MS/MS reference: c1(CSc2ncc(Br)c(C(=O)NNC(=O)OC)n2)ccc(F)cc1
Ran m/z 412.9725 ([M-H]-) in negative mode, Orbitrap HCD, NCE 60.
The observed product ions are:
+++ [over 30%]: [41.9979 [CNO-]	78.9181]
++ [5 to 30%]: [99.9905]
+ [up to 5%]: [57.9750	164.9863]
